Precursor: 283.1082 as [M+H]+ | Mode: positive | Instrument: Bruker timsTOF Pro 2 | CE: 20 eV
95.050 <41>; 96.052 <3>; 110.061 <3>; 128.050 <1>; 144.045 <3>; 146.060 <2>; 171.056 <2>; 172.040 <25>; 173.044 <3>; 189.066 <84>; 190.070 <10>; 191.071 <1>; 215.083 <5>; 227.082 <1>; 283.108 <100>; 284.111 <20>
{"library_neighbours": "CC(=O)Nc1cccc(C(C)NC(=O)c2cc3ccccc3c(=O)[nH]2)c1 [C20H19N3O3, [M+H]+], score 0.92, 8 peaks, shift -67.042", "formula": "C16H14N2O3", "name": "N-[1-(furan-2-yl)ethyl]-2-hydroxyquinoline-4-carboxamide", "smiles": "CC(NC(=O)c1cc(O)nc2ccccc12)c1ccco1"}
